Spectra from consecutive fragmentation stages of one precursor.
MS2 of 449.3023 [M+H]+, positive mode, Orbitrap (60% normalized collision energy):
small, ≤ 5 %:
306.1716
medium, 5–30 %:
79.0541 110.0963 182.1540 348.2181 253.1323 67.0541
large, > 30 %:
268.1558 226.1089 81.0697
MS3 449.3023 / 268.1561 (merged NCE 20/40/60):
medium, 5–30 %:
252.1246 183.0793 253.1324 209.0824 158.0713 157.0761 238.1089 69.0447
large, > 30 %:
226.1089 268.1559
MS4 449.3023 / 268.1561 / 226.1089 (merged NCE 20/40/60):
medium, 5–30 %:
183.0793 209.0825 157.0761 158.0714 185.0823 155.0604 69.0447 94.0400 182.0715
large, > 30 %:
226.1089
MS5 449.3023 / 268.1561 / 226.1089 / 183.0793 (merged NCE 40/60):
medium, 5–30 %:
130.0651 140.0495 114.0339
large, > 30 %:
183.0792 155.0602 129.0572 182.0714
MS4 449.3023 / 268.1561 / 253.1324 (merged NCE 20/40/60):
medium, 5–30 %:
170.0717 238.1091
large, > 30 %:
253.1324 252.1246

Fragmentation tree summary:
C26H37N6O+, minus C11H19NO gives C15H18N5+, minus C3H6 gives C12H12N5+, minus CH3N2 gives C11H9N3+
C26H37N6O+, minus C11H19NO gives C15H18N5+, minus CH3 gives C14H15N5+
Which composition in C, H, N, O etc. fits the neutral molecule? C26H36N6O. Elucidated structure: CC(C)c1c2cc(-c3ccnc(NC4CCC(NC5CCOCC5)CC4)n3)ccc2nn1C.
